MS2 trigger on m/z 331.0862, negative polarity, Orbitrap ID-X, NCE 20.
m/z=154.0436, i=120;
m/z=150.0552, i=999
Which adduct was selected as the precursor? [M-H]-. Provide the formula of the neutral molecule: C15H16N4O3S. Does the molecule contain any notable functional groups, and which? ester; methoxy; urea; thioether; benzene ring; pyrazole. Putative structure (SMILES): C1SCc2c1nn(C)c2NC(=O)Nc1ccc(C(=O)OC)cc1.
